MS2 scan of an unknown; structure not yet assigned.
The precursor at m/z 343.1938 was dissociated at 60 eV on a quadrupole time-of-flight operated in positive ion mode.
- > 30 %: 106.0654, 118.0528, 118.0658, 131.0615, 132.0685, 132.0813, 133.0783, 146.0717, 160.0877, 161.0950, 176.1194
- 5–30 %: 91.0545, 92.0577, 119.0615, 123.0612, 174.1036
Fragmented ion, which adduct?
[M+H]+
Identify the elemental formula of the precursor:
C19H24FN4O+
Write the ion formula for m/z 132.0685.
C8H8N2+
What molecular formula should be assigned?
C19H23FN4O
Assigned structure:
Cc1ccc(F)c(CC(=O)N2CCCC2c2ccc(N(C)C)nn2)c1
Compound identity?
1-{2-[6-(dimethylamino)pyridazin-3-yl]pyrrolidin-1-yl}-2-(2-fluoro-5-methylphenyl)ethan-1-one
